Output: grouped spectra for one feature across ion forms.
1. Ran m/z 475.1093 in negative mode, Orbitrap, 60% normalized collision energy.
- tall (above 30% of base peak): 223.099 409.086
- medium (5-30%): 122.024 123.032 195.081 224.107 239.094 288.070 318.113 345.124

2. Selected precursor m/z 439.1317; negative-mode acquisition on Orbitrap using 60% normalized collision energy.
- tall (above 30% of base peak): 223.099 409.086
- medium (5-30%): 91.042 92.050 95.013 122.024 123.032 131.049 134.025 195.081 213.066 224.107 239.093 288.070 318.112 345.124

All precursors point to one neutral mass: 440.1399 from 475.1093 as [M+Cl]-; 440.1390 from 439.1317 as [M-H]-.
Q: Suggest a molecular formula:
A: C23H24N2O5S
Q: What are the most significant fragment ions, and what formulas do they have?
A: from the [M+Cl]- precursor, 409.086 C21H17N2O5S-; 288.070 C15H14NO3S-
Q: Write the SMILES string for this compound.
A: COc1ccc(OC)c(NS(=O)(=O)c2ccc(NC(=O)CCc3ccccc3)cc2)c1
Q: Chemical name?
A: N-[4-[(2,5-dimethoxyphenyl)sulfamoyl]phenyl]-3-phenylpropanamide
